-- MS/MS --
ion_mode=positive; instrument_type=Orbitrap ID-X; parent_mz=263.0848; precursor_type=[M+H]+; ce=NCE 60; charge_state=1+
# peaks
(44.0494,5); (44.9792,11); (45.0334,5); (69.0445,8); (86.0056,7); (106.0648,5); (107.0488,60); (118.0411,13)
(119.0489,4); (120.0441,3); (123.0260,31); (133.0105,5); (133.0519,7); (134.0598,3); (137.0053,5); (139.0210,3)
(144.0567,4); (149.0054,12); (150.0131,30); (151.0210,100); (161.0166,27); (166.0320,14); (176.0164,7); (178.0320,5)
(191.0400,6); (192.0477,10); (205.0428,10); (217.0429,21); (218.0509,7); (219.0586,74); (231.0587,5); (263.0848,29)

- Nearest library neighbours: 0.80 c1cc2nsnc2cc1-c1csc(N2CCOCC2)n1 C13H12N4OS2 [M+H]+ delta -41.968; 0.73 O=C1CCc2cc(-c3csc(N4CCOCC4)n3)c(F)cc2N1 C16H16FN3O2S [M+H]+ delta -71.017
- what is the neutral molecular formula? C13H14N2O2S
- Peak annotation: 219.0586 C11H11N2OS+; 218.0509 C11H10N2OS+; 217.0429 C11H9N2OS+; 205.0428 C10H9N2OS+; 178.0320 C9H8NOS+; 176.0164 C9H6NOS+; 161.0166 C8H5N2S+; 86.0056 C3H4NS+
- Annotated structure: Oc1ccc(-c2csc(N3CCOCC3)n2)cc1
